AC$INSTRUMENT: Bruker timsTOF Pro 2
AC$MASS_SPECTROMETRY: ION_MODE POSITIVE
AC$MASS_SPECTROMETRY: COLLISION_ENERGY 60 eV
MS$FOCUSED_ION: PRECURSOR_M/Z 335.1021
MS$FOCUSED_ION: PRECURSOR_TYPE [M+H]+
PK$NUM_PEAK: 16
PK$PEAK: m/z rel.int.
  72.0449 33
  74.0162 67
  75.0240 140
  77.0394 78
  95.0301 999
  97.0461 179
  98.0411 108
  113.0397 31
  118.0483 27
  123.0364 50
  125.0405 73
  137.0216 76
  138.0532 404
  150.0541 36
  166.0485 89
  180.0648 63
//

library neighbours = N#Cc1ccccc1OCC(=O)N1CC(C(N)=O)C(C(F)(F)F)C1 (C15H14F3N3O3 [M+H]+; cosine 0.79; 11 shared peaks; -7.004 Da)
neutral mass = 334.0941
formula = C14H14F4N2O3
precursor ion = C14H15F4N2O3+
groups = amide, benzene ring, pyrrolidine, trifluoromethyl, aryl fluoride
smiles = c1(F)ccc(OCC(=O)N2CC(C(N)=O)C(C(F)(F)F)C2)cc1
